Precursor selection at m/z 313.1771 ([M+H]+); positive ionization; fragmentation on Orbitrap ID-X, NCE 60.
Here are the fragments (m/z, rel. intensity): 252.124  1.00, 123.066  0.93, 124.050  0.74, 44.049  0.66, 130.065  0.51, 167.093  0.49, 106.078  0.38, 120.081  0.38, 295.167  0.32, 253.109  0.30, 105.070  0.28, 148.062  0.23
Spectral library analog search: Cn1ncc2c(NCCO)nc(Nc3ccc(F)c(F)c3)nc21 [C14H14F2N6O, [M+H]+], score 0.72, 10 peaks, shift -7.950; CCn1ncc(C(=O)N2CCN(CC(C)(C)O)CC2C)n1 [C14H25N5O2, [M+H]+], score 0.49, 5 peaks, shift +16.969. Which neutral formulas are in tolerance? C16H20N6O (-0.1 ppm), C8H22ClFN10 (-1.0 ppm), C16H28N2S2 (+1.4 ppm), C13H21FN6O2 (-3.8 ppm), C11H20F4N6 (+4.1 ppm); 16 CHNOPSFCl formulas within 5 ppm. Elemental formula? C16H20N6O. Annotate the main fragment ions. 295.167 C16H19N6+; 252.124 C14H14N5+; 120.081 C8H10N+; 106.078 C8H10+; 44.049 C2H6N+. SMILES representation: N(c1cc(C)cc(C)c1)c1nc(NCCO)c2cnn(C)c2n1.
